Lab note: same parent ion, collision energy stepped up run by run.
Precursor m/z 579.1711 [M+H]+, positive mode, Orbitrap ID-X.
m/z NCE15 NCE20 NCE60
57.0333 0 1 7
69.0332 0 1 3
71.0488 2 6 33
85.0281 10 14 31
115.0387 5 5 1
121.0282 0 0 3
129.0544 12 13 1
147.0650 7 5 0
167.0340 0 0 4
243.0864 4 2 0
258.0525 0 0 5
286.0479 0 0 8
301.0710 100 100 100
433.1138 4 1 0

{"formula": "C27H30O14", "class": "Phenylpropanoids and polyketides > Flavonoids > Flavonoid glycosides", "smiles": "COc1cc(O)c2c(=O)c(OC3OC(CO)C(O)C3OC3OC(C)C(O)C(O)C3O)c(-c3ccc(O)cc3)oc2c1"}
